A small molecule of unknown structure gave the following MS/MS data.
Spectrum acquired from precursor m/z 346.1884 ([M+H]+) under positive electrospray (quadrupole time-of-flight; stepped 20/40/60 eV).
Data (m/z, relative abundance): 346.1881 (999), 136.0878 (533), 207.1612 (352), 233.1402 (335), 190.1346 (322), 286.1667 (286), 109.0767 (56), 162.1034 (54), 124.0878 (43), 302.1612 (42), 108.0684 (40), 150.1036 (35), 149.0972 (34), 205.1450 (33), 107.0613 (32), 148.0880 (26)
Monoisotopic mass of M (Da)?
345.1801
What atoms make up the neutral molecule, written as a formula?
C17H23N5O3
Ring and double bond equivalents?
9
Which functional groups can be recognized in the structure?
amide; methoxy; aniline nitrogen; piperidine; pyrimidine
Write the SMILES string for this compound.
COCc1nocc1C(=O)NC1CCN(c2cc(C)nc(C)n2)CC1
